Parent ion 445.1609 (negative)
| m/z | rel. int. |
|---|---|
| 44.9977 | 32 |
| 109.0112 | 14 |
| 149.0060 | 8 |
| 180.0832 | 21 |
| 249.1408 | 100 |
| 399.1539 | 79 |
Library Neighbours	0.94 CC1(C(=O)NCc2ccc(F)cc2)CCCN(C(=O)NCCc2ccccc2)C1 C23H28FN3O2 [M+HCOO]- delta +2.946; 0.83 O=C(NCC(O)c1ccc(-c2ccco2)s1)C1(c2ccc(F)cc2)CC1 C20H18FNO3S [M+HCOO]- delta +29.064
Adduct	[M+HCOO]-
Neutral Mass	400.1621
Formula	C22H25FN2O2S
Groups	amide; thioether; benzene ring; piperidine; aryl fluoride
Name	N-[(3-FLUOROPHENYL)METHYL]-3-METHYL-1-[2-(PHENYLSULFANYL)ACETYL]PIPERIDINE-3-CARBOXAMIDE
Smiles	CC1(C(=O)NCc2cccc(F)c2)CCCN(C(=O)CSc2ccccc2)C1
Instrument	Orbitrap ID-X
Collision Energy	stepped or merged NCE 15/20/60
